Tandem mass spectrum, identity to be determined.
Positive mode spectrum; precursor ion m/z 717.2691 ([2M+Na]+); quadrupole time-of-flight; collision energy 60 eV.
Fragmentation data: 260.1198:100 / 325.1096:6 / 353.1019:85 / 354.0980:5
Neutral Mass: 347.1394
Precursor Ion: C32H36F2N10NaO6+
Fragments: 260.1198 C14H15FN3O+
Formula: C16H18FN5O3
Rdbe: 10
Groups: amide, imide, tertiary amine, urea, benzene ring, piperidine, aryl fluoride
Smiles: c1cc(-c2noc(C3CCCN(CC(=O)NC(N)=O)C3)n2)ccc1F
